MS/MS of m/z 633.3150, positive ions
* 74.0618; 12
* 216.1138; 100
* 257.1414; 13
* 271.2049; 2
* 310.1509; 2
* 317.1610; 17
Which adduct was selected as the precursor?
[2M+H]+
Formula:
C16H20N4O3
Notes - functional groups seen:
amide; methoxy; primary amine; benzene ring; pyrimidine
Propose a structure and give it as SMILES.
O=c1cc(CC)nc(-c2cccc(NC(=O)C(N)COC)c2)[nH]1
Identify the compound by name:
2-amino-N-[3-(4-ethyl-6-oxo-1,6-dihydropyrimidin-2-yl)phenyl]-3-methoxypropanamide
Instrument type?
Bruker timsTOF Pro 2
Energy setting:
60 eV
Collision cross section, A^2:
289.7
